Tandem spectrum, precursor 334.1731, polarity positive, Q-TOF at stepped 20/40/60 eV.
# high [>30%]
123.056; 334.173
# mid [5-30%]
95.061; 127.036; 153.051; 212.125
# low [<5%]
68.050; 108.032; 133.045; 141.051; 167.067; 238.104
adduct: [M+H]+
formula: C18H21F2N3O
smiles: c1c(F)cc(F)cc1CC1CCN(C(=O)c2cn[nH]c2CC)CC1
